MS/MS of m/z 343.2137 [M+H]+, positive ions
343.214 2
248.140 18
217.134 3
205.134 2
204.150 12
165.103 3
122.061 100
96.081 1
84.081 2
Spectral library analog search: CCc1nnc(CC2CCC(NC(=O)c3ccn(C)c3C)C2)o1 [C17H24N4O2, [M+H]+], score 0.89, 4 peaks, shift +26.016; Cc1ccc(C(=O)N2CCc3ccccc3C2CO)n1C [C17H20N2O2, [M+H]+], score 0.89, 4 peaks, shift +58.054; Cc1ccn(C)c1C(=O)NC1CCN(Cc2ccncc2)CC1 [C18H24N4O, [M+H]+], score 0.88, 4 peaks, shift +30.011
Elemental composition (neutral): C19H26N4O2
What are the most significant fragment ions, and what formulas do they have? 248.140 C13H18N3O2+; 204.150 C12H18N3+; 122.061 C7H8NO+
Give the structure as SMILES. Cc1ccc(C(=O)NCCN(C(=O)c2ccc(C)n2C)C2CC2)n1C
Instrument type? Bruker timsTOF Pro 2
CE: 20 eV
Collision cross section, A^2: 186.9
